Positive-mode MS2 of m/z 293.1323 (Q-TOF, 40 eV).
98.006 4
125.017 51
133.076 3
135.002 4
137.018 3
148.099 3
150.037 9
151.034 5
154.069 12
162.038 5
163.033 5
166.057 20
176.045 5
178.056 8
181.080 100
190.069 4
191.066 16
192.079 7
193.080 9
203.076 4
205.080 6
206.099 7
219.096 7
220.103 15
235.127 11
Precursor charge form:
[M+H]+
Proposed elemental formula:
C15H20N2O2S
State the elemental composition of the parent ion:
C15H21N2O2S+
Identify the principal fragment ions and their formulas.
220.103 C12H16N2S+, 191.066 C10H11N2S+, 181.080 C9H13N2S+, 166.057 C8H10N2S+, 125.017 C5H5N2S+
Annotated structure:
CC(C)(C)c1cc(NC(=O)COCC2CC2)c(C#N)s1
